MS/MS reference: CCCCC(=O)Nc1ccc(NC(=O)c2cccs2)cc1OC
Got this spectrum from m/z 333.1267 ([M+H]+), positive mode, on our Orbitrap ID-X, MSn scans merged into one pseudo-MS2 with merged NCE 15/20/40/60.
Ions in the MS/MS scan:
Abundant (>30%): [110.9898 [C5H3OS+] 137.0708 [C7H9N2O+] 249.0692 [C12H13N2O2S+]]
Less abundant (5-30%): [57.0696 [C4H9+] 67.0416 [C4H5N+] 82.9949 [C4H3S+] 95.0365 234.0459 [C11H10N2O2S+]]
Low abundance (<5%): [85.0105 [C4H5S+] 94.0525 110.0600 122.0475 123.0552 125.0469 165.0658 [C8H9N2O2+] 333.1267 [C17H21N2O3S+]]
